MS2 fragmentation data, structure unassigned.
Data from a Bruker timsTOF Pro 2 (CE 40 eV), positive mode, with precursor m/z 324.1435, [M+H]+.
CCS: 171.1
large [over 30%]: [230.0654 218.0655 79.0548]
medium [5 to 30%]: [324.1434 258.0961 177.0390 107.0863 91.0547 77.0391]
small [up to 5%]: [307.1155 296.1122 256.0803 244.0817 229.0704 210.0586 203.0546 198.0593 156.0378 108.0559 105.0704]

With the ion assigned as [M+H]+, the free molecule has mass 324.1435 - 1.0073 = 323.1362.
Mass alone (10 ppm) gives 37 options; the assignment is C15H16F3N5, error +1.4 ppm, RDBE 9.
Fragment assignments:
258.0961 C10H11F3N5+, loss of C5H6
230.0654 C8H7F3N5+, loss of C7H10
218.0655 C7H7F3N5+, loss of C8H10
210.0586 C8H6F2N5+, loss of C7H11F
198.0593 C7H6F2N5+, loss of C8H11F
107.0863 C8H11+, loss of C7H6F3N5
91.0547 C7H7+, loss of C8H10F3N5
79.0548 C6H7+, loss of C9H10F3N5
77.0391 C6H5+, loss of C9H12F3N5
Fragment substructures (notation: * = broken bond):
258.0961 *C1CN(c2cc(C)nc3nc(C(F)(F)F)nn23)C1*
230.0654 *CN(*)c1cc(C)nc2nc(C(F)(F)F)nn12
218.0655 *N(*)c1cc(C)nc2nc(C(F)(F)F)nn12
107.0863 *CC1C2CCC(C2)C1*
Hence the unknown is Cc1cc(N2CC3C4CCC(C4)C32)n2nc(C(F)(F)F)nc2n1, corresponding to C15H16F3N5.
